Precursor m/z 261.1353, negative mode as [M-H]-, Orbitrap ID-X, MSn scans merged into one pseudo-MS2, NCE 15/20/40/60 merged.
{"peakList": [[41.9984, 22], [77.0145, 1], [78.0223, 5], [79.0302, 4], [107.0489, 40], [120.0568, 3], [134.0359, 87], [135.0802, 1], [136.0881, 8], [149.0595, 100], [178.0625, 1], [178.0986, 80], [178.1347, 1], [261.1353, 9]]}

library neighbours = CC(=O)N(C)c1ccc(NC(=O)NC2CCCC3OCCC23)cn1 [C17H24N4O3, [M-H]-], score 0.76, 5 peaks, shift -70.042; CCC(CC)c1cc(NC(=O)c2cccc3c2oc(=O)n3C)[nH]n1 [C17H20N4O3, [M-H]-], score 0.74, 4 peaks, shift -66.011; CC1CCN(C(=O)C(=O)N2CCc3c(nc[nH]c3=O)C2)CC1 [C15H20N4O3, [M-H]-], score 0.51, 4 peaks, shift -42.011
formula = C13H18N4O2
diagnostic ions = 41.9984 = cyanate
smiles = CCN(C(C)=O)c1ccc(NC(=O)NC2CC2)cn1
